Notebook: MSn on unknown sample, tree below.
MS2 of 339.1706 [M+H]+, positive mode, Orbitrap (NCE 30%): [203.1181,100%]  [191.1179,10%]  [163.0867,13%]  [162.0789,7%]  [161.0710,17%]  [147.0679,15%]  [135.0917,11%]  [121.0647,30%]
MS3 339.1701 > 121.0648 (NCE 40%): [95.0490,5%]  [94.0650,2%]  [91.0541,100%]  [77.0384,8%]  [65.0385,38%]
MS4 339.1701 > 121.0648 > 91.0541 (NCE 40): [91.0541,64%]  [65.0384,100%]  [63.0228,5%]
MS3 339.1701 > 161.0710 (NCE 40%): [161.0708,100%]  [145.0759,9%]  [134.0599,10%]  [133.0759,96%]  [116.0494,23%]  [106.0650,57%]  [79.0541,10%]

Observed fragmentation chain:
C20H23N2O3+ -(C12H14N2O2)-> C8H9O+ -(CH2O)-> C7H7+
C20H23N2O3+ -(C11H14O2)-> C9H9N2O+
1. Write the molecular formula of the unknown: C20H22N2O3
2. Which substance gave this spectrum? N-(2-methyl-5-{[(2-methylphenoxy)acetyl]amino}phenyl)cyclopropanecarboxamide
3. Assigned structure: Cc1ccc(NC(=O)COc2ccccc2C)cc1NC(=O)C1CC1
